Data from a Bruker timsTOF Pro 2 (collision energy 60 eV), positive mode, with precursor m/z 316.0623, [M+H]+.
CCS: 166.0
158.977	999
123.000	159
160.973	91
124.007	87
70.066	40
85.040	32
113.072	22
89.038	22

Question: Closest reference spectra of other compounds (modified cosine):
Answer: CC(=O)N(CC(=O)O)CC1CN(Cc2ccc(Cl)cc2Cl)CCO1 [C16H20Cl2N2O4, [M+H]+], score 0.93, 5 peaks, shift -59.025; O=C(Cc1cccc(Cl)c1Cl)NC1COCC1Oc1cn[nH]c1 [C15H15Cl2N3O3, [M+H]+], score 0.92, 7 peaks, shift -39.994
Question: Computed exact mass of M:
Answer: 315.0541
Question: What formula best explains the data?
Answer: C13H15Cl2N3O2
Question: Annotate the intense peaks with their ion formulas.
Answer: 158.977 C7H5Cl2+; 124.007 C7H5Cl+; 123.000 C7H4Cl+; 85.040 C3H5N2O+; 70.066 C4H8N+
Question: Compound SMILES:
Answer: C1CN(C(N)=O)CC1NC(=O)Cc1cccc(Cl)c1Cl
Question: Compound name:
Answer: 3-[2-(2,3-dichlorophenyl)acetamido]pyrrolidine-1-carboxamide
